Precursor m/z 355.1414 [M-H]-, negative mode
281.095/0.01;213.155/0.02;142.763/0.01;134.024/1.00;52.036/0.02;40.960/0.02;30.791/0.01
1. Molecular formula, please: C18H20N4O4
2. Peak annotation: 134.024 C7H4NO2-
3. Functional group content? amide, benzene ring, pyridine, morpholine
4. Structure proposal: NC(=O)COc1ccc(NC(=O)c2cncc(N3CCOCC3)c2)cc1
5. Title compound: N-[4-(carbamoylmethoxy)phenyl]-5-(morpholin-4-yl)pyridine-3-carboxamide
6. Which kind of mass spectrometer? Bruker timsTOF Pro 2
7. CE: 60 eV
8. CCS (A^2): 217.0
